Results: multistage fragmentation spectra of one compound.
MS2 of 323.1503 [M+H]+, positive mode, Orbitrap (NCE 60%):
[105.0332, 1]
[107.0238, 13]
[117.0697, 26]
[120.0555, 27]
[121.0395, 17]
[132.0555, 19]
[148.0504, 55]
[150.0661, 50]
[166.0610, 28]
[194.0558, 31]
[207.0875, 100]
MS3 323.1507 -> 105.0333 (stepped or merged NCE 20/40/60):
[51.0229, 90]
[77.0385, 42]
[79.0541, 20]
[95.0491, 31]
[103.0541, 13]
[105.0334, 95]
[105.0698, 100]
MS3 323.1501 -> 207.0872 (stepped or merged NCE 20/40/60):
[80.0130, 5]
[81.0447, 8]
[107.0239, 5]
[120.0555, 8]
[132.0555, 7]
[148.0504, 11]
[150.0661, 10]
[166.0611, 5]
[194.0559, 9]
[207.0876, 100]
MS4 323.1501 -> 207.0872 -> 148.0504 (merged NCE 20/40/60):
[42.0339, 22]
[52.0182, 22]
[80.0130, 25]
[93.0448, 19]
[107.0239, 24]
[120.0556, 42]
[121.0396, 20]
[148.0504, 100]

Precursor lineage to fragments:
C18H19N4O2+ -(C9H8)-> C9H11N4O2+ -(C2H5NO)-> C7H6N3O+
formula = C18H18N4O2
smiles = CN(C(=O)c1cc(=O)[nH]c2ncn(C)c12)C1Cc2ccccc2C1
